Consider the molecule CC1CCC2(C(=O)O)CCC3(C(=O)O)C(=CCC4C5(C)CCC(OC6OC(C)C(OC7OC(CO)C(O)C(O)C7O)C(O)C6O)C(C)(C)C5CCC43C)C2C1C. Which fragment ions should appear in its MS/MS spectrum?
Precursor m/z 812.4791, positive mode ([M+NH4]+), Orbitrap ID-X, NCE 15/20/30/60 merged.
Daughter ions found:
strong (30-100%)	83.0489, 85.0281, 111.0438, 129.0544, 147.0651, 237.0761, 273.0972, 309.1187, 423.3267, 469.3320
medium (5-30%)	71.0489, 95.0852, 127.0388, 145.0493, 255.0865, 326.1452
